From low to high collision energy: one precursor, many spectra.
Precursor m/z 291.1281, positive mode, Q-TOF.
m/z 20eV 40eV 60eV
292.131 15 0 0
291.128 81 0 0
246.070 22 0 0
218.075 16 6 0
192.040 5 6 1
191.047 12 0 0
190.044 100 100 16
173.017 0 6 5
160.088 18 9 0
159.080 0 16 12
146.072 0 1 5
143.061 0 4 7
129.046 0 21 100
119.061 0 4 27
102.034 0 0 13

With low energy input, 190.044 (C9H8N3S+) is the prominent product ion; with high energy input, 129.046 (C8H5N2+) is.
Q: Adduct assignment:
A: [M+H]+
Q: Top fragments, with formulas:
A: 246.070 C12H12N3OS+; 218.075 C11H12N3S+; 190.044 C9H8N3S+; 160.088 C9H10N3+; 129.046 C8H5N2+
Q: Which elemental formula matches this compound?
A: C14H18N4OS
Q: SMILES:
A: CC(SCc1nc(N)c2ccccc2n1)C(=O)N(C)C
